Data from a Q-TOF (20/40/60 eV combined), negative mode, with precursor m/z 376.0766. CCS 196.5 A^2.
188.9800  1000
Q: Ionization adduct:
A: [M-H]-
Q: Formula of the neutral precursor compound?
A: C19H20ClNO3S
Q: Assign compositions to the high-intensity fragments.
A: 188.9800 C7H6ClO2S-
Q: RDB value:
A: 10
Q: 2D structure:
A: CS(=O)(=O)c1ccc(Cl)c(C(=O)NCC(c2ccccc2)C2CC2)c1
